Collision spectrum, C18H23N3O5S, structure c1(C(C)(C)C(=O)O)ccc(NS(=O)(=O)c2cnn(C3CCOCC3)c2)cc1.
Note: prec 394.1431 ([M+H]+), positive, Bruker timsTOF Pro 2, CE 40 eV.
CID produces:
+++ > 30 %:
264.081 [C12H14N3O2S+],134.097 [C9H12N+]
++ 5–30 %:
85.065 [C5H9O+],133.089 [C9H11N+],132.081 [C9H10N+],188.143,348.139 [C17H22N3O3S+],179.095 [C10H13NO2+],67.055 [C5H7+],196.043 [C9H10NO2S+],93.058 [C6H7N+]
+ ≤ 5 %:
215.049,192.103,187.137,130.991 [C3H3N2O2S+]
